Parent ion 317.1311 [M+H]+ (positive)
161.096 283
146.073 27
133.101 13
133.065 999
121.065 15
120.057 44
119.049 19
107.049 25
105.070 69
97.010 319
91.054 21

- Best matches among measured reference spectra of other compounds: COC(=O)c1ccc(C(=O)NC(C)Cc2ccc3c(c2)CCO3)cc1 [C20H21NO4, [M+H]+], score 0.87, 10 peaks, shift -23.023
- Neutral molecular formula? C17H20N2O2S
- MS2 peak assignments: 161.096 C11H13O+, 133.065 C9H9O+, 97.010 C5H5S+
- Notes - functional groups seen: urea; benzene ring; thiophene
- Name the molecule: 1-(1-(2,3-dihydrobenzofuran-5-yl)propan-2-yl)-3-(thiophen-2-ylmethyl)urea
- Structure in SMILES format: CC(Cc1ccc2c(c1)CCO2)NC(=O)NCc1cccs1
- Instrument: Orbitrap ID-X
- Which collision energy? NCE 60
